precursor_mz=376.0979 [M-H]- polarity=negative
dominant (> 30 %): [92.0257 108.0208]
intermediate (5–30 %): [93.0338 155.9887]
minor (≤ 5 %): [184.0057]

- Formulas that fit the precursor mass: C17H19N3O5S (+1.7 ppm), C12H26Cl2N3O4P (+3.7 ppm), C14H21Cl2N5O3 (+8.0 ppm), C11H24NO11P (-9.3 ppm); 124 CHNOPSFCl formulas within 10 ppm
- What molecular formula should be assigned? C17H19N3O5S
- Precursor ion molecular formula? C17H18N3O5S-
- Which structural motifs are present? carboxylic acid, sulfonamide, benzene ring, pyrazole
- Can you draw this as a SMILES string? Cn1nccc1C1=CCN(S(=O)(=O)c2ccc(OCC(=O)O)cc2)CC1
- Which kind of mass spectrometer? Bruker timsTOF Pro 2
- Which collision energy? 60 eV
- Collision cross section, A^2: 204.6
